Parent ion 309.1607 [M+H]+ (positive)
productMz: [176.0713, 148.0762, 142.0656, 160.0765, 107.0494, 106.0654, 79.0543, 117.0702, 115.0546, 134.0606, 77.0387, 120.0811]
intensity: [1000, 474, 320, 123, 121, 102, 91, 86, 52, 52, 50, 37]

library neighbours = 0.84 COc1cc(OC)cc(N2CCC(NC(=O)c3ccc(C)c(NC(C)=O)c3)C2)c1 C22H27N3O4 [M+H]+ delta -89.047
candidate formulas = C11H22ClFN6O (+2.1 ppm), C19H20N2O2 (+3.1 ppm), C11H21F5N2O2 (+3.6 ppm), C14H21ClN6 (+5.8 ppm); 26 CHNOPSFCl formulas within 10 ppm
formula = C19H20N2O2
precursor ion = C19H21N2O2+
fragments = 176.0713 C10H10NO2+, 148.0762 C9H10NO+, 142.0656 C10H8N+
groups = amide, benzene ring
smiles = CC(=O)Nc1cc(C(=O)N2CCc3ccccc3C2)ccc1C
name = N-[2-methyl-5-(1,2,3,4-tetrahydroisoquinoline-2-carbonyl)phenyl]acetamide
instrument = Bruker timsTOF Pro 2
collision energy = 40 eV
ccs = 176.3
